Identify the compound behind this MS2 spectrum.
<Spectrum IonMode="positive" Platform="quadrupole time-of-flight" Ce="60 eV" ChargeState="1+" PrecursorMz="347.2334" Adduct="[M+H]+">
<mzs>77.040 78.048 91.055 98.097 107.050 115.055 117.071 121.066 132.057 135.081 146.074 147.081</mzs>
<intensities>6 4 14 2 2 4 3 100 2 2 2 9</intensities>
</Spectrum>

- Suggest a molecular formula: C20H30N2O3
- Functional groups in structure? amide, methoxy, benzene ring
- Any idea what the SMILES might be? COc1ccc(C2CCCCCN2C(=O)CNC(=O)C(C)(C)C)cc1
